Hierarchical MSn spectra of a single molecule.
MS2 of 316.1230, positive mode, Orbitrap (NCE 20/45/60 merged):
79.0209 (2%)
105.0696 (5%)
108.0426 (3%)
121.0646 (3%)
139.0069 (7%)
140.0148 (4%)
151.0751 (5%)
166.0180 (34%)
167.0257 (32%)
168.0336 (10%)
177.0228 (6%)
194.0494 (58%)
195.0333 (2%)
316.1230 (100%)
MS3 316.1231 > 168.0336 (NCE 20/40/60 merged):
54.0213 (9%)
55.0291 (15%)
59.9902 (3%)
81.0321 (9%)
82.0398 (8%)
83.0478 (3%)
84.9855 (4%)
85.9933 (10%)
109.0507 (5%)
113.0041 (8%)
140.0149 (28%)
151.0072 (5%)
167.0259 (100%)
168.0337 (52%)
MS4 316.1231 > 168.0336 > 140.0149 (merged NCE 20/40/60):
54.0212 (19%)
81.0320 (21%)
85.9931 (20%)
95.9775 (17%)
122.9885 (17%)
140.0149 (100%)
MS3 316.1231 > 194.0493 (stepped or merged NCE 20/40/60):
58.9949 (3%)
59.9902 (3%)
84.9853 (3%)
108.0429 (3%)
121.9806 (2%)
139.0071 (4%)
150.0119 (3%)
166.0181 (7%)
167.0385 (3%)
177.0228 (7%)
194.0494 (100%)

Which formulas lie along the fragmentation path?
C15H18N5OS+ -(C10H12O)-> C5H6N5S+ -(CH2N)-> C4H4N4S+
C15H18N5OS+ -(C8H10O)-> C7H8N5S+
Precursor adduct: [M+H]+. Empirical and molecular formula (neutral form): C15H17N5OS. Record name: 8-{[2-(3,4-dimethylphenoxy)ethyl]sulfanyl}-9H-purin-6-ylamine. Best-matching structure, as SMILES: Cc1ccc(OCCSc2nc3ncnc(N)c3[nH]2)cc1C.
